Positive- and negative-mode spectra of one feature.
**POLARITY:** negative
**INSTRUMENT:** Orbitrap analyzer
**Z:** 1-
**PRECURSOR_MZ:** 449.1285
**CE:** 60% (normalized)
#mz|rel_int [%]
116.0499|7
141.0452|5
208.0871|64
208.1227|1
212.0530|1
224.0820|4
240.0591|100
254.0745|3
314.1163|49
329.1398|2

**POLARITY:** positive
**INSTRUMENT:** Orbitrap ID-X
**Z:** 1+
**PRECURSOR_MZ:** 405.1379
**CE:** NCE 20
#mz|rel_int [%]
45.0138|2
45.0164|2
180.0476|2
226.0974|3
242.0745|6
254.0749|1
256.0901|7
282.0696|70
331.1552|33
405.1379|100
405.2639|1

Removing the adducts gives 404.1303 from 449.1285 as [M+HCOO]-; 404.1306 from 405.1379 as [M+H]+.
Top-ranked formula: C22H20N4O2S
Identify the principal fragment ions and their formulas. from the [M+H]+ precursor, 282.0696 C15H12N3OS+, 256.0901 C14H14N3S+, 242.0745 C13H12N3S+
2D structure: c1c(C)nc2c(-c3ccccc3)cnn2c1SCC(=O)Nc1ccc(OC)cc1
